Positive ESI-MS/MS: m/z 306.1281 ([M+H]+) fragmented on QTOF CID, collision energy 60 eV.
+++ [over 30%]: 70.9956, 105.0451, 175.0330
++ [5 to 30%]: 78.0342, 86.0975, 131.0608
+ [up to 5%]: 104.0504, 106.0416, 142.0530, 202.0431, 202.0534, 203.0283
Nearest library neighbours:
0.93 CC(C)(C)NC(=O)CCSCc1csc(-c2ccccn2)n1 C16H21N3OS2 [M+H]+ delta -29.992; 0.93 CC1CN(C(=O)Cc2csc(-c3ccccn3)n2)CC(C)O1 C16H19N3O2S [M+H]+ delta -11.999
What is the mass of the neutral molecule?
305.1198
Formula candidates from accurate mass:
C15H19N3O2S (+3.4 ppm), C7H15F4N7O2 (-5.0 ppm), C17H17F2NO2 (-6.3 ppm), C12H17F2N3O4 (+6.9 ppm), C11H23Cl2F2N3 (-9.5 ppm); 42 CHNOPSFCl formulas within 10 ppm
Which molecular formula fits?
C15H19N3O2S
Which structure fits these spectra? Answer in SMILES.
c1(-c2ccccn2)nc(CC(=O)NC(CC)C(C)O)cs1
